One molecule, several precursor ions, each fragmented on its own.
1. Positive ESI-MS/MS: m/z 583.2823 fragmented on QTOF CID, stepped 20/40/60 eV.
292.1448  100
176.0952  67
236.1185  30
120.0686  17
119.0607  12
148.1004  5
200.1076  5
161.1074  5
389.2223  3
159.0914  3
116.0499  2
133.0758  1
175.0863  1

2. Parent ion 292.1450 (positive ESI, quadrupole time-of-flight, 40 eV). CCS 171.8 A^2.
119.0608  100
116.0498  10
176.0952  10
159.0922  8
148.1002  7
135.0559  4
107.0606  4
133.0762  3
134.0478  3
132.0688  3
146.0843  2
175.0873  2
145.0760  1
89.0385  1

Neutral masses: 291.1375 from 583.2823 as [2M+H]+; 291.1377 from 292.1450 as [M+H]+.
FORMULA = C18H17N3O
FRAGMENTS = from the [2M+H]+ precursor, 292.1448 C18H18N3O+; 236.1185 C15H14N3+; 148.1004 C9H12N2+; 120.0686 C7H8N2+; 119.0607 C7H7N2+
SMILES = CC1CN(Cc2cccc(C#N)c2)c2ccccc2NC1=O
